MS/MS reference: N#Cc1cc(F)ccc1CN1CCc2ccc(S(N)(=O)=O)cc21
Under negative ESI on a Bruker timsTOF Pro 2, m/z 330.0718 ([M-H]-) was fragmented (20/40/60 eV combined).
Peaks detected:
Abundant (> 30 %): m/z 330.0724 [C16H13FN3O2S-]	195.0236 [C8H7N2O2S-]	196.0312
Less abundant (5–30 %): m/z 169.0205	310.0659 [C16H12N3O2S-]	131.0612 [C8H7N2-]	209.0392 [C9H9N2O2S-]
Low abundance (≤ 5 %): m/z 303.0612 [C15H12FN2O2S-]	116.0500 [C8H6N-]	77.9659 [NO2S-]	78.9738 [HNO2S-]	120.0253 [C7H3FN-]	79.9815 [H2NO2S-]
Collision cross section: 177.3
